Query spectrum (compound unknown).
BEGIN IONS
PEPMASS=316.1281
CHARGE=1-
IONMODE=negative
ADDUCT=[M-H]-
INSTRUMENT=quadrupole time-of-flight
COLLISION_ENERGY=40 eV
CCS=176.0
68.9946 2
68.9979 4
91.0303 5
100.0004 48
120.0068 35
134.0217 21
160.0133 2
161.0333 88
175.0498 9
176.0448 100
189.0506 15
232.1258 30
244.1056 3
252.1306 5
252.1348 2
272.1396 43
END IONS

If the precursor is [M-H]-, then M = 316.1281 + 1.0073 = 317.1354 Da.
39 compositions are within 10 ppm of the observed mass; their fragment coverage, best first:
C14H18F3N3O2 +0.8 ppm, 96%
C9H24FN5O2S2 -0.5 ppm, 94%
C12H15N9O2 +1.6 ppm, 88%
C12H23F3NO3P -4.4 ppm, 87%
C10H14F3N9 +9.3 ppm, 86%
Fragment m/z 68.9946 (CF3-) is derivable from C14H18F3N3O2 only; C9H24FN5O2S2 lacks the atoms for it.
Formula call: C14H18F3N3O2 | +0.8 ppm | RDBE 6
Fragment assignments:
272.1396 C13H17F3N3-, loss of carbon dioxide (CO2)
232.1258 C13H15FN3-, loss of CH2F2O2
176.0448 C6H5F3N3-, loss of C8H12O2
175.0498 C7H6F3N2-, loss of C7H11NO2
161.0333 C6H4F3N2-, loss of C8H13NO2
The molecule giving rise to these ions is OC(=O)CCC1CCCN(c2cc(C(F)(F)F)nc(C)n2)C1 (C14H18F3N3O2).
